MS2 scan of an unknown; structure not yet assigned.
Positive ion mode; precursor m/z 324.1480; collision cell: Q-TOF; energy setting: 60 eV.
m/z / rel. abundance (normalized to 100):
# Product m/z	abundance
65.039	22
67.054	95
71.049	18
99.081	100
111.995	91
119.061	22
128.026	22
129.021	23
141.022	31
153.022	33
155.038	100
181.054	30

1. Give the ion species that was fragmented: [M+H]+
2. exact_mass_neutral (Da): 323.1401
3. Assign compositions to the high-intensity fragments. 155.038 C7H8ClN2+, 99.081 C6H11O+, 67.054 C5H7+
4. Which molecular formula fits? C16H22ClN3O2
5. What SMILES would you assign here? COCC1(C(=O)N2CCN(c3ncccc3Cl)CC2)CCC1
6. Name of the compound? 1-(3-chloropyridin-2-yl)-4-[1-(methoxymethyl)cyclobutanecarbonyl]piperazine
